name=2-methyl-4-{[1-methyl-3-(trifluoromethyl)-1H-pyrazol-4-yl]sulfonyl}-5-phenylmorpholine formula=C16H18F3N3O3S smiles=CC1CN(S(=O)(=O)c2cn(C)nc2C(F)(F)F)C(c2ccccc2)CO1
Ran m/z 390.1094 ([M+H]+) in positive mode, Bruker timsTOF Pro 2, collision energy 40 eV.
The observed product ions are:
129.070 55
143.073 33
146.030 44
163.012 32
165.013 20
166.077 32
166.094 30
170.003 25
176.108 21
190.008 298
190.022 38
190.993 58
208.089 25
211.000 24
211.089 21
212.995 999
230.040 247
250.046 32
270.051 26
